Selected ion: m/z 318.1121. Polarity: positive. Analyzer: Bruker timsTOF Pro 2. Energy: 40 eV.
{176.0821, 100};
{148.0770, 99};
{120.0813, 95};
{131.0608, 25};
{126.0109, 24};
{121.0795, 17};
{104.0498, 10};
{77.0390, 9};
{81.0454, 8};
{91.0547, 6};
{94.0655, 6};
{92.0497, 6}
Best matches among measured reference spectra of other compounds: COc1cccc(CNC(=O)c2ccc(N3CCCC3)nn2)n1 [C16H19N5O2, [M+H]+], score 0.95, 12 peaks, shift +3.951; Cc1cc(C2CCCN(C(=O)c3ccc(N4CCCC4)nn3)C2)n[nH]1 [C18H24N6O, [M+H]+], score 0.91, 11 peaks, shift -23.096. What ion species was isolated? [M+H]+. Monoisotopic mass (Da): 317.1043. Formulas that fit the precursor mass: C15H16ClN5O (+1.5 ppm), C13H12FN7O2 (+3.7 ppm), C12H19F4NO2S (-7.7 ppm), C14H17F2NO5 (-8.4 ppm), C11H20N5O2PS (-8.5 ppm); 55 CHNOPSFCl formulas within 10 ppm. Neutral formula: C15H16ClN5O. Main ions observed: 176.0821 C9H10N3O+, 131.0608 C8H7N2+, 126.0109 C6H5ClN+, 81.0454 C4H5N2+, 77.0390 C6H5+. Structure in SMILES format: O=C(NCc1ccc(Cl)cn1)c1ccc(N2CCCC2)nn1.
